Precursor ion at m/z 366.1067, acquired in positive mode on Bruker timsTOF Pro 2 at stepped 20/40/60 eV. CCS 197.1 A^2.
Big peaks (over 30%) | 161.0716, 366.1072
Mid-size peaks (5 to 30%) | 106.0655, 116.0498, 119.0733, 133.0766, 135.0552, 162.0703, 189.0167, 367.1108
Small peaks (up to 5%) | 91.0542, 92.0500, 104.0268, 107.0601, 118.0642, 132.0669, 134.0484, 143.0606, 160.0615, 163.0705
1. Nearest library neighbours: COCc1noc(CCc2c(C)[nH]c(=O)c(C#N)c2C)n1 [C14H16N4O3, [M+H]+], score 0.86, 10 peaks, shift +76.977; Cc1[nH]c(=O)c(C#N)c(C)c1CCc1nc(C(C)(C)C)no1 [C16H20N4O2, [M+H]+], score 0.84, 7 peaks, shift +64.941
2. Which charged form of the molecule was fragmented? [M+H]+
3. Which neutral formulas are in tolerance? C17H14F3N3O3 (+1.9 ppm), C12H15N9O3S (-6.7 ppm), C13H21Cl2N5O3 (-7.5 ppm), C15H22ClFNO4P (+9.6 ppm); 117 CHNOPSFCl formulas within 10 ppm
4. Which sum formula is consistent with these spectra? C17H14F3N3O3
5. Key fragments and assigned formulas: 189.0167 C8H4F3O2+, 143.0606 C9H7N2+, 135.0552 C7H7N2O+, 133.0766 C8H9N2+, 119.0733 C8H9N+, 118.0642 C8H8N+, 116.0498 C8H6N+
6. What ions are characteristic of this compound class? 91.0542 = benzyl/tropylium
7. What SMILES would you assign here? CC(NC(=O)c1ccc(OC(F)(F)F)cc1)c1ccc2[nH]c(=O)[nH]c2c1
8. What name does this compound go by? N-[1-(2-oxo-2,3-dihydro-1H-1,3-benzodiazol-5-yl)ethyl]-4-(trifluoromethoxy)benzamide
